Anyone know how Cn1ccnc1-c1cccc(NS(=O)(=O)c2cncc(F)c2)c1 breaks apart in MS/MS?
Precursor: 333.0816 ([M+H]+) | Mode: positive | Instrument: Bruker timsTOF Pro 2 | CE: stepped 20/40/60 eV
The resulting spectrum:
119.061|12; 145.076|50 "C9H9N2+"; 146.084|41; 172.087|29 "C10H10N3+"; 173.095|100; 333.083|85 "C15H14FN4O2S+"
